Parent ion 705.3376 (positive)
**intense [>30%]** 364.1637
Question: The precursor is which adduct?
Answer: [2M+Na]+
Question: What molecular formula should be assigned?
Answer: C19H23N3O3
Question: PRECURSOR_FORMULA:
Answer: C38H46N6NaO6+
Question: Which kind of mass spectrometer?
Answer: Bruker timsTOF Pro 2
Question: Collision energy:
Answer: stepped 20/40/60 eV
Question: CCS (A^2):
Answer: 264.6
